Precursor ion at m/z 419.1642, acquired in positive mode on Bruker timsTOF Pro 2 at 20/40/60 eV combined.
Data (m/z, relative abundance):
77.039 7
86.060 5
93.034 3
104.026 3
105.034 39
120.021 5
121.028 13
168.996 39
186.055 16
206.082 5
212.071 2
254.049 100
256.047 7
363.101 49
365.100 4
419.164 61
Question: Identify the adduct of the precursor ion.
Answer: [M+H]+
Question: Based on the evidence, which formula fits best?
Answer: C21H26N2O5S
Question: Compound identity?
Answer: N-(5-tert-butyl-2-hydroxyphenyl)-3-(morpholine-4-sulfonyl)benzamide
Question: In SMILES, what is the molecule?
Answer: CC(C)(C)c1ccc(O)c(NC(=O)c2cccc(S(=O)(=O)N3CCOCC3)c2)c1
